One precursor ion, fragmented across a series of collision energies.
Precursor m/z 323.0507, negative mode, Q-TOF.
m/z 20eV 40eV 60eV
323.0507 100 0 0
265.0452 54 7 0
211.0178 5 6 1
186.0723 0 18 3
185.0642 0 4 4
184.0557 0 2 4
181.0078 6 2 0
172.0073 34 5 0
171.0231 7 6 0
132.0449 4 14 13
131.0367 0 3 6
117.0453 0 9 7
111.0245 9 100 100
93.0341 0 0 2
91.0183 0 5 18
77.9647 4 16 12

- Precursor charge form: [M-H]-
- What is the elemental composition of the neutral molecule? C14H13FN2O4S
- Report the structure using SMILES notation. O=S(N)(=O)c1ccc(NC(=O)COc2ccc(F)cc2)cc1
